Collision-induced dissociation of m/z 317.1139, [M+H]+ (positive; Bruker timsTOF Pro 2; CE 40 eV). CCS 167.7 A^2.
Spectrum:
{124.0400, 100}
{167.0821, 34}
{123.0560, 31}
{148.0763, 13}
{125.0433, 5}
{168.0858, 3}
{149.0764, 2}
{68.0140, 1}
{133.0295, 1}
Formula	C16H16N2O5
Groups	carboxylic acid; amide; benzene ring
Smiles	CCc1ocnc1C(=O)N1CCOc2ccccc2C1C(=O)O
